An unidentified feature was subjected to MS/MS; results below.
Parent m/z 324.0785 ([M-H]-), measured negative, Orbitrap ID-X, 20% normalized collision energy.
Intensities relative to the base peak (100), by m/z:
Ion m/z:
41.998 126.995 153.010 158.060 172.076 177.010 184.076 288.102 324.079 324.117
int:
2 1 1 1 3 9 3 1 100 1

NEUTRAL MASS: 325.0870
DIAGNOSTIC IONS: 41.998 = cyanate
FORMULA: C19H16ClNO2
RDBE: 12
GROUPS: amide, benzene ring, aryl chloride
SMILES: Cc1cccc(C)c1NC(=O)C1=Cc2cc(Cl)ccc2OC=C1
